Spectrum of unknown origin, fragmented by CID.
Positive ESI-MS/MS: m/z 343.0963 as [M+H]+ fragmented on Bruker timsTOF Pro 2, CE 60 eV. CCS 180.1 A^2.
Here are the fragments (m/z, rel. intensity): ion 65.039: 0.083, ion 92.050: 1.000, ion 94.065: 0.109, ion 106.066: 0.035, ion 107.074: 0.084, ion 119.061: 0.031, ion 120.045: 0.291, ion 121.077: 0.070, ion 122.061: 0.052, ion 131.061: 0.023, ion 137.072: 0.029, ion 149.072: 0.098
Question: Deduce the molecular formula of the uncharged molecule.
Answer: C17H15ClN4O2
Question: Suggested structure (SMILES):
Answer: Cc1ccc(C(=O)NCCc2nc(-c3ccc(Cl)cc3)no2)cn1
Question: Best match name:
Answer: N-{2-[3-(4-chlorophenyl)-1,2,4-oxadiazol-5-yl]ethyl}-6-methylpyridine-3-carboxamide
